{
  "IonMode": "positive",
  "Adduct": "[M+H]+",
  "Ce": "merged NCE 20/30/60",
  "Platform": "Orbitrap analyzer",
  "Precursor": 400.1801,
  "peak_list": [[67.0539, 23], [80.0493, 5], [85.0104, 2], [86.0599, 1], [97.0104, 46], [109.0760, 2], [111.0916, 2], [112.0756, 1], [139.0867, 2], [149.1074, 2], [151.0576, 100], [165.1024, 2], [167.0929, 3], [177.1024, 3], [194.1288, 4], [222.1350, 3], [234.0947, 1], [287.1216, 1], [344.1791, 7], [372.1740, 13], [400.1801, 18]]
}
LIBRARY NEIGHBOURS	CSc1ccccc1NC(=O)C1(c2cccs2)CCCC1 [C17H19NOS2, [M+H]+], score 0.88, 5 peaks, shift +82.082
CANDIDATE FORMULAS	C20H25N5O2S (-0.2 ppm), C20H31ClNO3P (-0.5 ppm), C12H29N7O4S2 (+1.5 ppm), C22H26ClN3O2 (+3.7 ppm), C17H31F2NO3S2 (+3.7 ppm); 43 CHNOPSFCl formulas within 5 ppm
FORMULA	C20H25N5O2S
PRECURSOR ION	C20H26N5O2S+
SMILES	O=C1CCCN1Cc1cn(C2CN(C(=O)C3(c4cccs4)CCCC3)C2)nn1
